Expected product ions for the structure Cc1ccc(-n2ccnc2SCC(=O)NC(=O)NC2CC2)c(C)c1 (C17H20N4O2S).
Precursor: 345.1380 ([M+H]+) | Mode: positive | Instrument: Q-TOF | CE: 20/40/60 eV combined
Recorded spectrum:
144.081 24
158.097 43
171.092 22
184.100 9
203.064 13
217.080 15
245.075 23
288.081 100
